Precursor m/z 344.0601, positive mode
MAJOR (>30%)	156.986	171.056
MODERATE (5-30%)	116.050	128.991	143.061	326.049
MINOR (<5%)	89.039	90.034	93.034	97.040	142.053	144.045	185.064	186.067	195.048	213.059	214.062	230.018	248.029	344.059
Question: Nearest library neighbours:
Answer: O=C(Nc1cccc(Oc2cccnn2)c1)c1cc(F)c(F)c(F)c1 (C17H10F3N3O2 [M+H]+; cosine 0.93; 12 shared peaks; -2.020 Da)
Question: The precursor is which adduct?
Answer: [M+H]+
Question: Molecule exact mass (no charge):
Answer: 343.0524
Question: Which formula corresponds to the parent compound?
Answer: C17H11ClFN3O2
Question: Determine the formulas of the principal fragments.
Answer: 326.049 C17H10ClFN3O+; 156.986 C7H3ClFO+; 143.061 C9H7N2+; 128.991 C6H3ClF+; 93.034 C6H5O+
Question: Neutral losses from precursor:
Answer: H2O (water) to 326.049
Question: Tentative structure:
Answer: O=C(Nc1cccc(Oc2cccnn2)c1)c1cc(Cl)ccc1F
Question: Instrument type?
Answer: Bruker timsTOF Pro 2
Question: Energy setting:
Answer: 40 eV
Question: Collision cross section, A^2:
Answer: 178.8
